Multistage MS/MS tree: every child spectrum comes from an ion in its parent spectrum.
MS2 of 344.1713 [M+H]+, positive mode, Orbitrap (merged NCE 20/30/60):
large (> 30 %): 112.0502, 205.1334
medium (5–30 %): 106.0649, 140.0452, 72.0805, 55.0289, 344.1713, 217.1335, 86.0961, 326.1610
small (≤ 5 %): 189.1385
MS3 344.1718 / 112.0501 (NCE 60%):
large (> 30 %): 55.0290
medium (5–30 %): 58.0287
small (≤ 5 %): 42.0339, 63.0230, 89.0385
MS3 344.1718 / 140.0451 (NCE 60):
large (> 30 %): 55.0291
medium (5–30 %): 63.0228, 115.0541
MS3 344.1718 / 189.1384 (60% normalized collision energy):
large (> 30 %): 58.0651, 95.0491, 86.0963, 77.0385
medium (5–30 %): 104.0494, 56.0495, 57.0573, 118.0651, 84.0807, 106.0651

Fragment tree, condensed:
C17H22N5O3+, minus C13H16N2O2 gives C4H6N3O+
C17H22N5O3+, minus C12H16N2O gives C5H6N3O2+
C17H22N5O3+, minus C5H5N3O3 gives C12H17N2+
Formula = C17H21N5O3
Smiles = CCN(C(=O)Cn1ncn(C)c1=O)C1CCN(c2ccccc2)C1=O
